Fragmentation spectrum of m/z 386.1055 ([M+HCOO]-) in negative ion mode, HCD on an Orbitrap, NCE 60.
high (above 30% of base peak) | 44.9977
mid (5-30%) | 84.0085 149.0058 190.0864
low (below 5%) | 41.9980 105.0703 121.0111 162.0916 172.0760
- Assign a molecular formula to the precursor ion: C20H20NO5S-
- Product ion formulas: 190.0864 C11H12NO2-, 149.0058 C8H5OS-, 105.0703 C8H9-, 84.0085 C3H2NO2-, 41.9980 CNO-
- Which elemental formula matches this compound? C19H19NO3S
- 2D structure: Cc1ccc(C(=O)NCC(O)c2cc(-c3ccco3)cs2)c(C)c1
